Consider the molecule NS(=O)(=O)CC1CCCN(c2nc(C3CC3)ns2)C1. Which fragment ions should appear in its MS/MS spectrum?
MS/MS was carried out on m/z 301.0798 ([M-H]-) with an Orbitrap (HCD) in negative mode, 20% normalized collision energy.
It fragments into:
- faint (up to 5%): 61.9705,64.9701,140.0289,160.0439,237.1182
- moderate (5 to 30%): 220.0916
- intense (over 30%): 79.9811,301.0800
